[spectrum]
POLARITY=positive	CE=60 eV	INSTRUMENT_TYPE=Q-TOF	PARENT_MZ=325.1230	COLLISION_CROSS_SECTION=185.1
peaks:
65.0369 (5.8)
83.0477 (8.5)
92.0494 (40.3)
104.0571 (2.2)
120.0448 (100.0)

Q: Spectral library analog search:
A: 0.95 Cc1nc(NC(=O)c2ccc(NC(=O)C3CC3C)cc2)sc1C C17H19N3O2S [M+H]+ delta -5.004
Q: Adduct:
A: [M+H]+
Q: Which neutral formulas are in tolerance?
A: C13H25O5PS (-1.0 ppm), C15H20N2O4S (+4.2 ppm), C18H17ClN4 (+4.8 ppm), C8H20F3N4O4P (-5.3 ppm); 58 CHNOPSFCl formulas within 10 ppm
Q: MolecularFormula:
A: C15H20N2O4S
Q: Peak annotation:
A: 120.0448 C7H6NO+, 92.0494 C6H6N+, 83.0477 C5H7O+, 65.0369 C5H5+
Q: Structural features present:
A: amide; sulfone; benzene ring
Q: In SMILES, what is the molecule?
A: C(CNC(=O)c1ccc(NC(=O)C2CC2C)cc1)S(C)(=O)=O
